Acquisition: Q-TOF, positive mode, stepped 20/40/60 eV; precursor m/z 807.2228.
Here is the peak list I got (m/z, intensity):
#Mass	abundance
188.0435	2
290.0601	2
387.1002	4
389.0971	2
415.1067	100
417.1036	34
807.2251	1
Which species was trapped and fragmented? [2M+Na]+. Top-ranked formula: C17H18ClFN6O2.
